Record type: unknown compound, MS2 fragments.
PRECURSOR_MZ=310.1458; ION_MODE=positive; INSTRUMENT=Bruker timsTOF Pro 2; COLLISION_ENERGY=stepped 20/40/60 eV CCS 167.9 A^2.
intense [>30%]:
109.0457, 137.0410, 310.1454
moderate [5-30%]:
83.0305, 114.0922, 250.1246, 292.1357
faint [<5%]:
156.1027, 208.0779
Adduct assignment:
[M+H]+
Proposed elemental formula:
C16H20FNO4
Annotated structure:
Cc1ccc(F)c(C(=O)N(CCC(=O)O)CC2CCCO2)c1
